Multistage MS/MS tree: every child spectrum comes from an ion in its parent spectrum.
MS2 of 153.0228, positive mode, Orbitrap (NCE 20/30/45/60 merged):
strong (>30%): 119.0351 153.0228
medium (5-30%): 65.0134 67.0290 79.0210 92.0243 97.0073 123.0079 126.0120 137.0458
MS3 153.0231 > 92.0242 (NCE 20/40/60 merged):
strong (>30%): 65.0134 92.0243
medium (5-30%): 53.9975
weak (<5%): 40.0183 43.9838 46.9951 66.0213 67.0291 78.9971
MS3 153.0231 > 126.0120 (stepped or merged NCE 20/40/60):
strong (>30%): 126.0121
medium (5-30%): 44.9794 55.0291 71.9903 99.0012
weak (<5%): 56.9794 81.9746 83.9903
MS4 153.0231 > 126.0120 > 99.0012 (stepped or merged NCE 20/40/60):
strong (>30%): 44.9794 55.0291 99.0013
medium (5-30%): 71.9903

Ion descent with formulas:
C5H5N4S+ -(CH3NS)-> C4H2N3+
C5H5N4S+ -(CHN)-> C4H4N3S+ -(CHN)-> C3H3N2S+
- Precursor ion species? [M+H]+
- Give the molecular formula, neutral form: C5H4N4S
- Any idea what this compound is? mercaptopurine
- Inferred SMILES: Sc1ncnc2nc[nH]c12
